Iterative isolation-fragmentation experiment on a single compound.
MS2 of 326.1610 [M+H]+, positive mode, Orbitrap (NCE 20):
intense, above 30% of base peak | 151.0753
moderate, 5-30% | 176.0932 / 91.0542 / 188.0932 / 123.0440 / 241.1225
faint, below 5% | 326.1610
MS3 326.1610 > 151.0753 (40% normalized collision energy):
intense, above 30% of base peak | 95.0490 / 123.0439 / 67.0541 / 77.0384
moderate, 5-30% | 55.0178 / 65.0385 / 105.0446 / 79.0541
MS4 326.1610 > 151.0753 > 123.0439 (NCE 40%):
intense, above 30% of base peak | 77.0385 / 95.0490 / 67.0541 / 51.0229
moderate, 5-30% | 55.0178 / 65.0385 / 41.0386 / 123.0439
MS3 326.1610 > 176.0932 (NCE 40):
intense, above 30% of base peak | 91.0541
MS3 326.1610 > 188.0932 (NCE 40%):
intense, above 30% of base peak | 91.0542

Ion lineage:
C17H20N5O2+ -(C8H9N5)-> C9H11O2+ -(C2H4)-> C7H7O2+
C17H20N5O2+ -(C9H10O2)-> C8H10N5+
C17H20N5O2+ -(C8H10O2)-> C9H10N5+
Which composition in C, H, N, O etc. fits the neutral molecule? C17H19N5O2. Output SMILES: CCOc1cccc(CNc2nn[nH]n2)c1OCc1ccccc1.
